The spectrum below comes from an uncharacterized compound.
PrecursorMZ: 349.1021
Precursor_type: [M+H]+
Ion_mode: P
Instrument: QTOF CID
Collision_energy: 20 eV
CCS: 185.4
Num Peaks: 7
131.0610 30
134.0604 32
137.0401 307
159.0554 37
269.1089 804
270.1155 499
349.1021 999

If [M+H]+ is correct, the neutral compound is 349.1021 - 1.0073 = 348.0948 Da.
Mass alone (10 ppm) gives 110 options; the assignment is C17H17FN2O3S, error +1.2 ppm, RDBE 10.
Peak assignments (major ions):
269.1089 C16H14FN2O+, loss of CH4O2S
159.0554 C9H7N2O+, loss of C8H11FO2S
137.0401 C8H6FO+, loss of C9H12N2O2S
134.0604 C8H8NO+, loss of C9H10FNO2S
Annotated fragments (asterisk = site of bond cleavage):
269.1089 *N1CCc2c(NC(=O)c3ccc(F)c(C)c3)cccc21
159.0554 *C(=O)Nc1cccc2c1CCN2*
137.0401 *C(=O)c1ccc(F)c(C)c1
134.0604 *NC(=O)c1ccc(*)c(C)c1
Conclusion: 4-fluoro-N-(1-methanesulfonyl-2,3-dihydro-1H-indol-4-yl)-3-methylbenzamide, C17H17FN2O3S, Cc1cc(C(=O)Nc2cccc3c2CCN3S(C)(=O)=O)ccc1F.
